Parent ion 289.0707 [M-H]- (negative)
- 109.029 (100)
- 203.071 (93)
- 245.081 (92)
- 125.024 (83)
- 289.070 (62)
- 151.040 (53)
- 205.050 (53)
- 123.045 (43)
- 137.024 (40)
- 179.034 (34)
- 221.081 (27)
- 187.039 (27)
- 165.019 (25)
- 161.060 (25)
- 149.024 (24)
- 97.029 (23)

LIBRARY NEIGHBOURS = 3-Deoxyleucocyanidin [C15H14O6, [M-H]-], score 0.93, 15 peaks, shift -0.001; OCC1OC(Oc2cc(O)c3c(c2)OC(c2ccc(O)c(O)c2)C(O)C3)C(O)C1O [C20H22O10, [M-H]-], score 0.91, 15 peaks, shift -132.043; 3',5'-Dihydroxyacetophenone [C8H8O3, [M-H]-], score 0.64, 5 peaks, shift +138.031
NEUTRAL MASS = 290.0790
CANDIDATE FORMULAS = C9H15FN6S2 (-1.3 ppm), C15H14O6 (-3.7 ppm), C11H10F4N4O (-3.8 ppm); 24 CHNOPSFCl formulas within 5 ppm
FORMULA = C15H14O6
SMILES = Oc1cc(O)c2c(c1)OC(c1ccc(O)c(O)c1)C(O)C2
REPORTED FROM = Camellia sinensis, Vitis vinifera, Malus pumila, among others
INSTRUMENT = Orbitrap ID-X
COLLISION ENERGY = NCE 30
